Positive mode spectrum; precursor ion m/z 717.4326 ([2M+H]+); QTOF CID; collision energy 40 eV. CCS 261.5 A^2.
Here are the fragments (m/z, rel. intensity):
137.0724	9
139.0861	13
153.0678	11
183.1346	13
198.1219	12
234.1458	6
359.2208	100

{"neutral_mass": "358.2117", "formula": "C18H26N6O2", "precursor_ion": "C36H53N12O4+", "rdbe": "9", "smiles": "COCCn1cc(CNC2CC(=O)N(C3CC3)C2c2ccnn2C)cn1"}
